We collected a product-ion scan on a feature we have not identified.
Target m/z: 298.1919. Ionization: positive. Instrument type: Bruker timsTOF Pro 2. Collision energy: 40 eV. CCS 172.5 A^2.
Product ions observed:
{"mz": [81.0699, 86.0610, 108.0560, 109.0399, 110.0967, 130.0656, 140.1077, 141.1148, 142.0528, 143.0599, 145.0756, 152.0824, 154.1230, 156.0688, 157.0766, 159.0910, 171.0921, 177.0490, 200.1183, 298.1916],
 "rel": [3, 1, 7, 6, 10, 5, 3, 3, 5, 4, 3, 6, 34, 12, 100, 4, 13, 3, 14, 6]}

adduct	[M+H]+
formula	C18H23N3O
smiles	Cc1nc2ccccc2nc1CN1CCOC2CCCCC21
